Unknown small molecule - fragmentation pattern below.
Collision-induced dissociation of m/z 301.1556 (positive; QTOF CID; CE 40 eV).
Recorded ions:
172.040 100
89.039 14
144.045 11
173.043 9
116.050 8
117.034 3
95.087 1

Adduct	[M+H]+
Neutral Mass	300.1474
Precursor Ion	C17H21N2O3+
Fragments	172.040 C10H6NO2+, 144.045 C9H6NO+, 89.039 C7H5+
Formula	C17H20N2O3
Rdbe	9
Groups	amide, alcohol, benzene ring
Smiles	CC1(O)CCCN(C(=O)c2ccc(-c3cnco3)cc2)CC1
